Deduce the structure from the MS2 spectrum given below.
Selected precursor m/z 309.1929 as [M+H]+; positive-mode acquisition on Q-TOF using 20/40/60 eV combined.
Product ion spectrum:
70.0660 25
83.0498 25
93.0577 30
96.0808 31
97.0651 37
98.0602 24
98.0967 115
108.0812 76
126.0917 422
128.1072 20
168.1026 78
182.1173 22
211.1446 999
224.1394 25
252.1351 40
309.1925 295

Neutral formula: C15H24N4O3
Candidate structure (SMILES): CCc1nc(CN2CCC(C(O)C(=O)NC3CC3)CC2)no1
